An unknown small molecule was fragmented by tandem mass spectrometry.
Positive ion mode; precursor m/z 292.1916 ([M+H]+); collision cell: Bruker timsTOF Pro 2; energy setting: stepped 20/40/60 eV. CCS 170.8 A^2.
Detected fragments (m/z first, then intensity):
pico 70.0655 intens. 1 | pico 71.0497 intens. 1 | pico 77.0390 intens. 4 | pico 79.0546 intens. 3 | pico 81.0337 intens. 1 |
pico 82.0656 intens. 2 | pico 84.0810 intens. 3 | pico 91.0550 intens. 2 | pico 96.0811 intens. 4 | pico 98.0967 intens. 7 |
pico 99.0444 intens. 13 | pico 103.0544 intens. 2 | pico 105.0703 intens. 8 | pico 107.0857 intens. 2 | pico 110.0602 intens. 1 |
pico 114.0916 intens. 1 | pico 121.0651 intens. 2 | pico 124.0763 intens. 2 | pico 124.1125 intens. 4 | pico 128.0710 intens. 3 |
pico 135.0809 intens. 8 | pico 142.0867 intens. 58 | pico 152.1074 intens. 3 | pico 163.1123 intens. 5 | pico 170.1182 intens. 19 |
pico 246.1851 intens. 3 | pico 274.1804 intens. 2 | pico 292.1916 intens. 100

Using [M+H]+, the arithmetic 292.1916 - 1.0073 gives 291.1843 Da for M.
Of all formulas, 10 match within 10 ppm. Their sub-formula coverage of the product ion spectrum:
C14H26FNO4 -0.9 ppm, 71%
C17H25NO3 +3.0 ppm, 97%
C11H26N5O2P +6.6 ppm, 83%
C10H22FN7O2 +8.3 ppm, 83%
C14H29NO3S -8.6 ppm, 71%
Top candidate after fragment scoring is C17H25NO3 at +3.0 ppm with RDBE 6.
Consistent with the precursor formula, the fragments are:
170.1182 C9H16NO2+, loss of C8H10O
142.0867 C7H12NO2+, loss of C10H14O
135.0809 C9H11O+, loss of C8H15NO2
105.0703 C8H9+, loss of C9H17NO3
99.0444 C5H7O2+, loss of C12H19NO
Possible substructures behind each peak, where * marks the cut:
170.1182 *CCCN1CCCC(C(=O)O)C1
142.0867 *CN1CCCC(C(=O)O)C1
135.0809 *COc1ccc(C)c(C)c1
105.0703 *c1ccc(C)c(C)c1
The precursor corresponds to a C17H25NO3 species with structure Cc1ccc(OCCCN2CCCC(C(=O)O)C2)cc1C.
